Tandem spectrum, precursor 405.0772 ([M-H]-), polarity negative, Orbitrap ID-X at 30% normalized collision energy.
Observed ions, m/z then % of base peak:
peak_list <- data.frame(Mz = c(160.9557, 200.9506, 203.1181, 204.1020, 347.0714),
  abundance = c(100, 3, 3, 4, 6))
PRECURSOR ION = C20H19Cl2N2O3-
FORMULA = C20H20Cl2N2O3
GROUPS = amide, benzene ring, piperidine, aryl chloride
SMILES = O=C(COc1ccc(Cl)cc1Cl)Nc1ccc(C(=O)N2CCCCC2)cc1
